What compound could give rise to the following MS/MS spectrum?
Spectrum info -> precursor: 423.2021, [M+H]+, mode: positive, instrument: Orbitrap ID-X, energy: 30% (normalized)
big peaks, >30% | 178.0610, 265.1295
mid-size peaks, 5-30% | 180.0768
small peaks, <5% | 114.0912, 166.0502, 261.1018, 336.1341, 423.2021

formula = C23H26N4O4
smiles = c1(OC)ccc2ccccc2c1C1NC(=O)NC2=C1C(=O)N(CCN1CCOCC1)C2
